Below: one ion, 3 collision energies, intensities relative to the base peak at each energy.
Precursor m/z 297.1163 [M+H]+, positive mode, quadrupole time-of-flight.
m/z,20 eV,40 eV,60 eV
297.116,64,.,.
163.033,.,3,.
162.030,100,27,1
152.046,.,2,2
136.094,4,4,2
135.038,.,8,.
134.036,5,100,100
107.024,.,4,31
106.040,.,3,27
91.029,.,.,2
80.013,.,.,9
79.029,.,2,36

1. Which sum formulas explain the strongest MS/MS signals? 162.030 C7H4N3O2+; 106.040 C5H4N3+
2. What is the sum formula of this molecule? C13H14F2N4O2
3. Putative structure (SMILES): O=C(c1ccc2[nH]c(=O)[nH]c2n1)N1CCC(C(F)F)CC1
